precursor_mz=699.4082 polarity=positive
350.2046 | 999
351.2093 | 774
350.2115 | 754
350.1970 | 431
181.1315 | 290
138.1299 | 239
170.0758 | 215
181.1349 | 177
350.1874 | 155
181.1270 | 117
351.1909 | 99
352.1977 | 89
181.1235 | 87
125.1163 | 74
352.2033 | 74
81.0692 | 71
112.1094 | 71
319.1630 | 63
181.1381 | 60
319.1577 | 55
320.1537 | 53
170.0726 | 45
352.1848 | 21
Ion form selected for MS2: [2M+Na]+
Neutral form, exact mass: 338.2107
Determine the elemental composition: C20H26N4O
Write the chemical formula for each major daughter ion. 181.1349 C10H17N2O+; 170.0726 C10H8N3+
Record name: N-{2-[1-(propan-2-yl)-1H-1,3-benzodiazol-2-yl]ethyl}-3-(1H-pyrrol-1-yl)butanamide
What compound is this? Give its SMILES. CC(C)n1c(CCNC(=O)CC(C)n2cccc2)nc2ccccc21
Instrument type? Bruker timsTOF Pro 2
Which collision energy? 60 eV
CCS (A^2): 268.8
